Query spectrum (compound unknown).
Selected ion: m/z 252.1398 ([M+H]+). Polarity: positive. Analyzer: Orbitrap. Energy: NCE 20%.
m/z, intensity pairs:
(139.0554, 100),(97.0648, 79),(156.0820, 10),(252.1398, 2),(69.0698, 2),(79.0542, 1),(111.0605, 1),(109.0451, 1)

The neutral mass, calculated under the [M+H]+ assumption, is 252.1398 - 1.0073 = 251.1325 Da.
Formula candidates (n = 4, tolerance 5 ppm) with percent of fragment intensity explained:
C7H18FN7S -1.3 ppm, 2%
C14H18FNO2 +1.5 ppm, 100%
C11H19F2NO3 -3.1 ppm, 42%
C9H19ClFN5 +4.9 ppm, 52%
m/z 97.0648 -> C6H9O+ (from C14H18FNO2); no match within C9H19ClFN5.
The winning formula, C14H18FNO2, shows a +1.5 ppm deviation and RDBE 6.
Taking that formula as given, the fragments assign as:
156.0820 C8H11FNO+, loss of C6H8O
139.0554 C8H8FO+, loss of C6H11NO
97.0648 C6H9O+, loss of C8H10FNO
Assigned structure COc1ccc(F)cc1CNC(=O)C1CC1(C)C; molecular formula C14H18FNO2.
